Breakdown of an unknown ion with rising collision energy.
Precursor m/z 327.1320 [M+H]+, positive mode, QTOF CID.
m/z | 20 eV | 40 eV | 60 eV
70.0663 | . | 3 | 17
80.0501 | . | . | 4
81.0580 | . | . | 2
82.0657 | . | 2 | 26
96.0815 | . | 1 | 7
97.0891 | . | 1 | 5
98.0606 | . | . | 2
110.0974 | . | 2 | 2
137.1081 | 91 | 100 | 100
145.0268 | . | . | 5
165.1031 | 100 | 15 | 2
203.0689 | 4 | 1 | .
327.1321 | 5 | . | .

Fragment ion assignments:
82.0657 C5H8N+, 70.0663 C4H8N+
Molecular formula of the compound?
C16H17F3N2O2
What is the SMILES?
CC(C)(Oc1ccc(C(F)(F)F)cc1)C(=O)N1CC(CC#N)C1
